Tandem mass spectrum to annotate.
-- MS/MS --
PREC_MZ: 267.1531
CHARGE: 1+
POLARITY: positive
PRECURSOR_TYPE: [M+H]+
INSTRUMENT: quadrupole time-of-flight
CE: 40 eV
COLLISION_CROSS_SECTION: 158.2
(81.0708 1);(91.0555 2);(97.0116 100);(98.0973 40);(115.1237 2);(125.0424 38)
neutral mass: 266.1453
precursor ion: C14H23N2OS+
fragments: 125.0424 C7H9S+; 98.0973 C6H12N+; 97.0116 C5H5S+
formula: C14H22N2OS
rdbe: 5
groups: amide; primary amine; piperidine; thiophene
smiles: c1ccsc1CC(C)C(=O)N1CCC(N)CC1C
name: 1-(4-amino-2-methylpiperidin-1-yl)-2-methyl-3-(thiophen-2-yl)propan-1-one
